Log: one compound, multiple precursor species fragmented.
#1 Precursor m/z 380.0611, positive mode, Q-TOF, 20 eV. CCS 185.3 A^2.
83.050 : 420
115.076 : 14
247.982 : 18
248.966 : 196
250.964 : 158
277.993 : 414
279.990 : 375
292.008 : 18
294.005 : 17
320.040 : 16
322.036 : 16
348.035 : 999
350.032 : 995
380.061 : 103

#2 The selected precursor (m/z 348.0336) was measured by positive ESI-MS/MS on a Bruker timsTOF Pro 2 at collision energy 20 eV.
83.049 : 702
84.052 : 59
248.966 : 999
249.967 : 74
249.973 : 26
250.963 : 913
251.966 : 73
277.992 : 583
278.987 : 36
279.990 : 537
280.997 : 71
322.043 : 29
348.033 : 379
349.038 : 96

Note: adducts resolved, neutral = 379.0538 from 380.0611 as [M+H]+, 379.0525 from 348.0336 as [M+H-CH3OH]+.
{"formula": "C16H18BrN3O3", "fragments": "from the [M+H-CH3OH]+ precursor, 277.992 C11H9BrN3O+; 248.966 C10H6BrN2O+; 83.049 C5H7O+", "smiles": "CCC(CNC(=O)c1ccn(-c2ccc(Br)cc2)n1)C(=O)OC"}
